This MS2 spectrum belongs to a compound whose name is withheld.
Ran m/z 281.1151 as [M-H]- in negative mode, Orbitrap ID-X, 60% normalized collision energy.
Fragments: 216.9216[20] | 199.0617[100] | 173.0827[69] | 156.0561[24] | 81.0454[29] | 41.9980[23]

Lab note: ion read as [M-H]-, so M = 281.1151 + 1.0073 = 282.1224 Da.
A 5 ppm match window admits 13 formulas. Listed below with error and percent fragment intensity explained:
C14H22N2S2 -0.2 ppm, 49%
C10H19FN2O6 -1.2 ppm, 57%
C14H14N6O -1.9 ppm, 92%
C11H23FN2OS2 -4.3 ppm, 57%
Fragment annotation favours C14H14N6O, with a -1.9 ppm error and RDBE of 11.
Fragment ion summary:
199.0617 C10H7N4O-, loss of C4H6N2
173.0827 C9H9N4-, loss of C5H4N2O
156.0561 C9H6N3-, loss of C5H7N3O
81.0454 C4H5N2-, loss of C10H8N4O
41.9980 CNO-, loss of C13H13N5; cyanate
Structural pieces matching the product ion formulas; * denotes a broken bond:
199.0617 *C(=O)Nc1cccc(-c2n[nH]c(C)n2)c1
173.0827 *Nc1cccc(-c2n[nH]c(C)n2)c1
156.0561 *c1cccc(-c2n[nH]c(C)n2)c1
81.0454 *c1cnn(C)c1
Compound: Cc1nc(-c2cccc(NC(=O)c3cnn(C)c3)c2)n[nH]1; Formula: C14H14N6O
